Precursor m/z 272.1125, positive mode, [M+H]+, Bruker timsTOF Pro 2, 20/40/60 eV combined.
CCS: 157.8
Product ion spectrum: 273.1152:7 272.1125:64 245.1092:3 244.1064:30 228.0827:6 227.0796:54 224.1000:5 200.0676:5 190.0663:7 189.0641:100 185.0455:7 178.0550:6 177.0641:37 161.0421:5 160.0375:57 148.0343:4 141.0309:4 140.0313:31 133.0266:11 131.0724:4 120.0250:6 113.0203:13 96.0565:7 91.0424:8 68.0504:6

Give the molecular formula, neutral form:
C11H12F3N5
Which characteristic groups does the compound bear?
aniline nitrogen; pyridine; trifluoromethyl
What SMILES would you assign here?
Cc1cc(C(F)(F)F)cnc1NCCc1c[nH]nn1
Proposed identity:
3-methyl-N-[2-(1H-1,2,3-triazol-4-yl)ethyl]-5-(trifluoromethyl)pyridin-2-amine
